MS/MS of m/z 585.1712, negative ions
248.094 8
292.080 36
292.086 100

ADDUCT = [2M-H]-
NEUTRAL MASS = 293.0899
FORMULA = C14H15NO6
PRECURSOR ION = C28H29N2O12-
FRAGMENTS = 292.080 C14H14NO6-, 248.094 C13H14NO4-
SMILES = O=C(O)C1CN(C(=O)c2ccc3c(c2)OCCO3)CCO1
INSTRUMENT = Bruker timsTOF Pro 2
COLLISION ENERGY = 40 eV
CCS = 222.8
